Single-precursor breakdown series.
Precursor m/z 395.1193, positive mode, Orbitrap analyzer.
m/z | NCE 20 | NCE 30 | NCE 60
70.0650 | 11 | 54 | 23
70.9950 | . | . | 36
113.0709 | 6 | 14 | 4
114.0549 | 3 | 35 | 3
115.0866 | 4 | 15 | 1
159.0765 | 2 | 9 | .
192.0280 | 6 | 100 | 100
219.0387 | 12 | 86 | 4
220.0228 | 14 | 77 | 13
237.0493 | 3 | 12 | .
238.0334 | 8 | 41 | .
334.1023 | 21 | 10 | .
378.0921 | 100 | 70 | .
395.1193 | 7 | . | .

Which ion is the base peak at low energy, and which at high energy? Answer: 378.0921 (C17H17FN3O4S+) and 192.0280 (C10H7FNS+), respectively.
Which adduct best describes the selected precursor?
[M+H]+
Annotated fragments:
378.0921 C17H17FN3O4S+, 334.1023 C16H17FN3O2S+, 237.0493 C11H10FN2OS+, 220.0228 C11H7FNOS+, 219.0387 C11H8FN2S+, 192.0280 C10H7FNS+, 115.0866 C5H11N2O+, 114.0549 C5H8NO2+
Molecular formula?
C17H19FN4O4S
Give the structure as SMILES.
NC(=O)NCCCC(NC(=O)Cc1csc(-c2ccccc2F)n1)C(=O)O
